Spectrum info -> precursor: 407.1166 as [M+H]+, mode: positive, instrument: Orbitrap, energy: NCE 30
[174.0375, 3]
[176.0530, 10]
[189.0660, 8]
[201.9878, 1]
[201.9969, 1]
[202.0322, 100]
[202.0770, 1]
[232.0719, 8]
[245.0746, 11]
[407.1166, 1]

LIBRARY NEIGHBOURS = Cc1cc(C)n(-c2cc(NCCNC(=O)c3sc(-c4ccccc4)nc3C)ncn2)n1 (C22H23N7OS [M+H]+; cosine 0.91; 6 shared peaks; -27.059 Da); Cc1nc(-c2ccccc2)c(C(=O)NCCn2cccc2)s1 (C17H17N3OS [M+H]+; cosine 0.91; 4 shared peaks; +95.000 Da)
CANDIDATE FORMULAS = C21H18N4O3S (-1.6 ppm), C21H15FN4O4 (+3.9 ppm), C19H17F3N4OS (+4.4 ppm), C15H22F4O6S (+4.9 ppm); 101 CHNOPSFCl formulas within 5 ppm
FORMULA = C21H18N4O3S
FRAGMENTS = 245.0746 C13H13N2OS+; 232.0719 C11H10N3O3+; 202.0322 C11H8NOS+; 189.0660 C10H9N2O2+; 176.0530 C10H10NS+
SMILES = Cc1nc(-c2ccccc2)sc1C(=O)NCCn1nc(-c2ccco2)ccc1=O
